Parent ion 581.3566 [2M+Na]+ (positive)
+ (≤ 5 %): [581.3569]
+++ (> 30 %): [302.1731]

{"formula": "C16H25NO3", "fragments": "302.1731 C16H25NNaO3+", "instrument": "Bruker timsTOF Pro 2", "collision_energy": "20 eV", "ccs": "238.7"}
